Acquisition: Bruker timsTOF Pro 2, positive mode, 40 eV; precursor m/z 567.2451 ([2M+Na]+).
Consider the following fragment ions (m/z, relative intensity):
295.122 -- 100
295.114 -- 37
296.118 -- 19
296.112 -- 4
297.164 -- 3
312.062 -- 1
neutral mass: 272.1273
formula: C14H16N4O2
